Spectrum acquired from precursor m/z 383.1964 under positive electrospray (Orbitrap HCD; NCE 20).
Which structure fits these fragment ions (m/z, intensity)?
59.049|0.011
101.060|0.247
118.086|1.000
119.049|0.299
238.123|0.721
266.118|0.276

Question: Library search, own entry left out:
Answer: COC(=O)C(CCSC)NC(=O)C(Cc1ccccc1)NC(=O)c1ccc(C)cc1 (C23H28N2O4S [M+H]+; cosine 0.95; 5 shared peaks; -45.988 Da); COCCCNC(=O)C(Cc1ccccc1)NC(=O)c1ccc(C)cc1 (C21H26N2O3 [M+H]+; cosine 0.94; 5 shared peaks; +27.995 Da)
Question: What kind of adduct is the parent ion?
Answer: [M+H]+
Question: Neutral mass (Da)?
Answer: 382.1893
Question: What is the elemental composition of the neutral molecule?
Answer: C22H26N2O4
Question: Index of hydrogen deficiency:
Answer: 11
Question: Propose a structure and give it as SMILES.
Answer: COC(=O)CCCNC(=O)C(Cc1ccccc1)NC(=O)c1ccc(C)cc1
